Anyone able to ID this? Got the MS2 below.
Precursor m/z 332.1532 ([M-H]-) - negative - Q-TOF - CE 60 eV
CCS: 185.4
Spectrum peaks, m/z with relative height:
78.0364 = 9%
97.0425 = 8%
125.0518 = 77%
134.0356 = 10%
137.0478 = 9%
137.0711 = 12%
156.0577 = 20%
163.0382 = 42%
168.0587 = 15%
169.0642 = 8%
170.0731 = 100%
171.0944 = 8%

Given [M-H]-, one obtains M = 332.1532 + 1.0073 = 333.1605 Da.
Taking C16H20FN5O2 from the 35 candidates at 10 ppm (+1.1 ppm error, RDBE 9).
The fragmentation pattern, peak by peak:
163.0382 C7H5N3O2-, loss of C9H14FN2
134.0356 C6H4N3O-, loss of C10H15FN2O
125.0518 C6H6FN2-, loss of C10H13N3O2
Verdict: c1c(C)cnc(NC2CCN(c3cc(=O)n(C)c(=O)n3C)C2)c1F (formula C16H20FN5O2).
